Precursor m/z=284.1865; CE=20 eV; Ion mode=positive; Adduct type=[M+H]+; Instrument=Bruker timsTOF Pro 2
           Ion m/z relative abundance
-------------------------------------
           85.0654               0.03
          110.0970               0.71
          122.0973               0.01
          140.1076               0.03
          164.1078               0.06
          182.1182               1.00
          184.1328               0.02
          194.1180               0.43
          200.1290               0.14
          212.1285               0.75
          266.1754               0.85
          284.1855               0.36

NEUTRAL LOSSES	H2O (water) to 266.1754
FORMULA	C15H25NO4
SMILES	O=C(CCOC1CCOCC1)N1CCC(O)(C2CC2)C1
NAME	1-(3-cyclopropyl-3-hydroxypyrrolidin-1-yl)-3-(oxan-4-yloxy)propan-1-one
